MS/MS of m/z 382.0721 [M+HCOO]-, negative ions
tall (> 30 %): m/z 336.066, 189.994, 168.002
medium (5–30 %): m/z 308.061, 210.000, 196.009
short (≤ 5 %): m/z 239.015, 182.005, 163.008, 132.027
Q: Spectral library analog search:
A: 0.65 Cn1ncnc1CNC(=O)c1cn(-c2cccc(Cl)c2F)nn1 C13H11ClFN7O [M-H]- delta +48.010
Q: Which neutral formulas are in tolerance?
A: C14H13ClFN5O2 (-0.8 ppm), C12H17F2N3O2S2 (+2.6 ppm), C12H18ClFN3O3P (-5.7 ppm), C9H15F4N3O4S (+5.8 ppm); 93 CHNOPSFCl formulas within 10 ppm
Q: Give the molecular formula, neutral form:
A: C14H13ClFN5O2
Q: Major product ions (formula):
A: 336.066 C14H12ClFN5O2-, 196.009 C8H4ClFN3-
Q: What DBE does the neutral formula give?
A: 10
Q: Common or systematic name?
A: 1-(3-chloro-2-fluorophenyl)-N-(1-methyl-5-oxopyrrolidin-3-yl)-1H-1,2,3-triazole-4-carboxamide
Q: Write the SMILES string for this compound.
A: CN1CC(NC(=O)c2cn(-c3cccc(Cl)c3F)nn2)CC1=O
Q: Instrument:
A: Bruker timsTOF Pro 2
Q: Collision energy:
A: stepped 20/40/60 eV
Q: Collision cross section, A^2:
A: 188.8
